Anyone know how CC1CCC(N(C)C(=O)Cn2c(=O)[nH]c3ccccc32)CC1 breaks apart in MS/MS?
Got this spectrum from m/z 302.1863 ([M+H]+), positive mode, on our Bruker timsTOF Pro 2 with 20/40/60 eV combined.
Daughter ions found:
(92.050 3) (C6H6N+)
(119.061 45) (C7H7N2+)
(128.144 11) (C8H18N+)
(147.056 100) (C8H7N2O+)
(175.051 34) (C9H7N2O2+)
(206.093 29) (C10H12N3O2+)
(302.188 16) (C17H24N3O2+)
